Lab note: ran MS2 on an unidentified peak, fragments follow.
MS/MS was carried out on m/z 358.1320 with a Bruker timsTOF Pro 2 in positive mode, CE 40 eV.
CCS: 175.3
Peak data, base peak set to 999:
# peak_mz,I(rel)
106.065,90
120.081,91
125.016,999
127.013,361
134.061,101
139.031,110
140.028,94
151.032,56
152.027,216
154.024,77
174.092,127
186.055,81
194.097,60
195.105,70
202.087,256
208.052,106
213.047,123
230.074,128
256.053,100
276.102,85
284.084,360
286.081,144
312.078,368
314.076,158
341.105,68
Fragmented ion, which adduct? [M+H]+. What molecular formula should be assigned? C19H20ClN3O2. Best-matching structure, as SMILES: NCc1cccc(NC(=O)C2CC(=O)N(Cc3ccccc3Cl)C2)c1.
